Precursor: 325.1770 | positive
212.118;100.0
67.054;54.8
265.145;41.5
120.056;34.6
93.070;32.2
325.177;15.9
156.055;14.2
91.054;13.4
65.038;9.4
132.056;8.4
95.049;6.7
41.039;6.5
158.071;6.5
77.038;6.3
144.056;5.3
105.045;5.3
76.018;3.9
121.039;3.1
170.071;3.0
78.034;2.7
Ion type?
[M+H]+
Theoretical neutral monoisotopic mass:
324.1699
Neutral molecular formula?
C17H20N6O
Formula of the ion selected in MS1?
C17H21N6O+
Output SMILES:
COCc1cn(C2CC3CCC(C2)N3c2ncccc2C#N)nn1
Which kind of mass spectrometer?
Orbitrap ID-X, MSn scans merged into one pseudo-MS2
CE:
stepped or merged NCE 15/20/30/40/60
